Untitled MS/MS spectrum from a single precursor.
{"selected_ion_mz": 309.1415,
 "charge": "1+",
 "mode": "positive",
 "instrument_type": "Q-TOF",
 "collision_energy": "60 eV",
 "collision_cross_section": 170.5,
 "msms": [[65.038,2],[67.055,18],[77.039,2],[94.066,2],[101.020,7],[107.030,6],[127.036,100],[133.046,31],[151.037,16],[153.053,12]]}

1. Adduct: [M+H]+
2. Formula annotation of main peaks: 153.053 C9H7F2+, 151.037 C9H5F2+, 127.036 C7H5F2+, 67.055 C5H7+
3. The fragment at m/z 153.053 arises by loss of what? C7H12N2O2
4. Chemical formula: C16H18F2N2O2
5. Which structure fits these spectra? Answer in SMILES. c1cc(CC(O)CNC(=O)C2(C#N)CCCC2)c(F)cc1F
